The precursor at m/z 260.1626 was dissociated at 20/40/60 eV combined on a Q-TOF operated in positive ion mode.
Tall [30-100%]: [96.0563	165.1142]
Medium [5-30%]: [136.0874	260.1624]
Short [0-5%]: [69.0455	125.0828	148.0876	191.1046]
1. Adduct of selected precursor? [M+H]+
2. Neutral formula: C12H17N7
3. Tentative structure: Cn1ncc(CN2CCCC2c2ccc(N)nn2)n1
